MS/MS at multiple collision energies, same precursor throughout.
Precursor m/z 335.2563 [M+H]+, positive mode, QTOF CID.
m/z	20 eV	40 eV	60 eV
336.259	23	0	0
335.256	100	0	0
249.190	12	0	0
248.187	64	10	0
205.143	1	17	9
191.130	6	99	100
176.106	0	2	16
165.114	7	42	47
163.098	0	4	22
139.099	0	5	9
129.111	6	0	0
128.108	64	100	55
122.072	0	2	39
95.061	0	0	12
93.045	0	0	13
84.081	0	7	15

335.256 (C17H31N6O+) is most intense at low collision energy but is overtaken by 191.130 (C10H15N4+) at high collision energy.
Assign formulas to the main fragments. 248.187 C13H22N5+; 205.143 C11H17N4+; 191.130 C10H15N4+; 165.114 C8H13N4+; 163.098 C8H11N4+; 128.108 C7H14NO+; 122.072 C6H8N3+; 95.061 C5H7N2+. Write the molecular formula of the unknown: C17H30N6O. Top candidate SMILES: CC(CN1CCOCC1)N1CCN(c2ccnc(N(C)C)n2)CC1.
